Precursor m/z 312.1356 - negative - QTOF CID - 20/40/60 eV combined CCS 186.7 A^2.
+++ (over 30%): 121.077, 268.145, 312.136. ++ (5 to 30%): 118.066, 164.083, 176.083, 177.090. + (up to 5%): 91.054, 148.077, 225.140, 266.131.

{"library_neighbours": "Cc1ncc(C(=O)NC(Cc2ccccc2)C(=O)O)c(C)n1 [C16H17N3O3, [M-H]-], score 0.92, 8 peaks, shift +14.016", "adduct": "[M-H]-", "formula": "C17H19N3O3", "fragments": "268.145 C16H18N3O-; 121.077 C7H9N2-; 118.066 C8H8N-", "smiles": "CCc1nnc(C)cc1C(=O)NC(Cc1ccccc1)C(=O)O", "name": "(2R)-2-[(3-ethyl-6-methylpyridazin-4-yl)formamido]-3-phenylpropanoic acid"}
